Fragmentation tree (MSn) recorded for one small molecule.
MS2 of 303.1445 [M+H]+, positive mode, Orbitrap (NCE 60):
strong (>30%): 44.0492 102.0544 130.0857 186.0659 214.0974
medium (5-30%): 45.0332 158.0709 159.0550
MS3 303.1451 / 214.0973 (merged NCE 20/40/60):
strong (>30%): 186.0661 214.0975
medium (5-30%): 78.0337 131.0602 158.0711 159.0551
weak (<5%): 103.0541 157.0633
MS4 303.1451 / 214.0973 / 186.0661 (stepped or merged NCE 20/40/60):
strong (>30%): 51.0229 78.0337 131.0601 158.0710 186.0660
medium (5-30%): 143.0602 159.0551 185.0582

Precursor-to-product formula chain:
C15H19N4O3+, minus C3H7NO2 gives C12H12N3O+, minus C2H4 gives C10H8N3O+
- Which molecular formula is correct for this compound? C15H18N4O3
- Which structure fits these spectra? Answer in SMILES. COCC(=O)NCCCn1nc(-c2cccnc2)ccc1=O
